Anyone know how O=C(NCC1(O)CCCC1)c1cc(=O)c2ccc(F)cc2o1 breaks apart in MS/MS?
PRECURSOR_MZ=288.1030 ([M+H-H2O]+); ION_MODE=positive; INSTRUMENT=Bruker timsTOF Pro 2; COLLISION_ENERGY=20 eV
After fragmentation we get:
208.0411 (100) <C10H7FNO3+>
288.1033 (89) <C16H15FNO3+>
220.0416 (58) <C11H7FNO3+>
81.0704 (24) <C6H9+>
192.0441 (18)
177.0359 (13)
136.0495 (8)
Collision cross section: 168.6
